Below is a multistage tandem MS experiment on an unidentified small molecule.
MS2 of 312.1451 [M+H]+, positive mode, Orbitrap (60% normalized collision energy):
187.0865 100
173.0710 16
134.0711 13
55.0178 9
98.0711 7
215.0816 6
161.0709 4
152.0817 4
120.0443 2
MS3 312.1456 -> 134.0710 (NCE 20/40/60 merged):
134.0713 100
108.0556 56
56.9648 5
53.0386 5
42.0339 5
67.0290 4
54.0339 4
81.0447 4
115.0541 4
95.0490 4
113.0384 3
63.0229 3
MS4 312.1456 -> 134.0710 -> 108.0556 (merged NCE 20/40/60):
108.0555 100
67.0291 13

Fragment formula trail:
C16H18N5O2+ -(C9H10N2O2)-> C7H8N3+ -(C2H2)-> C5H6N3+
1. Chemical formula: C16H17N5O2
2. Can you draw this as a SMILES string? Cn1cc(NC(=O)CCCc2nc(=O)c3ccccc3[nH]2)cn1
